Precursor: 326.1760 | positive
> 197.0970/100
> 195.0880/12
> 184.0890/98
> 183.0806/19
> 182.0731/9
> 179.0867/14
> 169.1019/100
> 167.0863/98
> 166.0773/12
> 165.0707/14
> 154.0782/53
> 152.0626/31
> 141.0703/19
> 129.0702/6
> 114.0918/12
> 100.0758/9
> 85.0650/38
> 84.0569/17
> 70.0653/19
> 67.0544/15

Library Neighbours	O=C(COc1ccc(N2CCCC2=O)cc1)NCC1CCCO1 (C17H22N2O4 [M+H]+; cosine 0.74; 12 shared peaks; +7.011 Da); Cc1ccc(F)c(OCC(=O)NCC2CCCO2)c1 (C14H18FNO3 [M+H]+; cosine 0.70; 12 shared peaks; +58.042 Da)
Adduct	[M+H]+
Candidate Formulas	C20H23NO3 (+2.9 ppm), C18H25F2NS (+3.5 ppm), C11H28N5O2PS (-4.3 ppm), C15H29F2NS2 (-6.8 ppm); 28 CHNOPSFCl formulas within 10 ppm
Formula	C20H23NO3
Precursor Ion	C20H24NO3+
Smiles	C(Oc1ccc(-c2ccc(C)cc2)cc1)C(=O)NCC1CCCO1
Instrument	Bruker timsTOF Pro 2
Collision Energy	40 eV
Ccs	190.9
